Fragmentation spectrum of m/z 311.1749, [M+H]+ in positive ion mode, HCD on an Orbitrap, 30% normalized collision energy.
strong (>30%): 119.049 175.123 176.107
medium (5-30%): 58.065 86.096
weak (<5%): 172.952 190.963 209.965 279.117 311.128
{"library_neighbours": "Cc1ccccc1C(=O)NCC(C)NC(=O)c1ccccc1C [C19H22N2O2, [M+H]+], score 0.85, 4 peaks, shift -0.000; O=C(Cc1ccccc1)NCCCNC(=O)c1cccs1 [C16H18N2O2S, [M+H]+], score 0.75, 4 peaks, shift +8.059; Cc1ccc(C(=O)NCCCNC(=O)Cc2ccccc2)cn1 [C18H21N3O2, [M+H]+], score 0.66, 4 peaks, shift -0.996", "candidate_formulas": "C16H26ClF3 (+0.4 ppm), C14H23ClN6 (+1.1 ppm), C19H22N2O2 (-1.6 ppm), C10H24FN6O2P (-2.0 ppm), C12H22N8S (-3.8 ppm); 13 CHNOPSFCl formulas within 5 ppm", "formula": "C19H22N2O2", "smiles": "Cc1cccc(C(=O)NCC(C)NC(=O)c2cccc(C)c2)c1"}
